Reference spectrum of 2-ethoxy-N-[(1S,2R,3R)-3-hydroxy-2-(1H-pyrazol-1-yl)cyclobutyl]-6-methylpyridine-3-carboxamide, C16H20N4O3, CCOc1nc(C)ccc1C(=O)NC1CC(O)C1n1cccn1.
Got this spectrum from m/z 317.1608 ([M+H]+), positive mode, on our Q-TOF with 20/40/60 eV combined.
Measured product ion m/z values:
INTENSE at m/z 136.0400 [C7H6NO2+]	164.0713 [C9H10NO2+].
MODERATE at m/z 80.0503 [C5H6N+]	108.0449 [C6H6NO+]	317.1615 [C16H21N4O3+].
FAINT at m/z 92.0500 [C6H6N+].
Collision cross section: 173.5
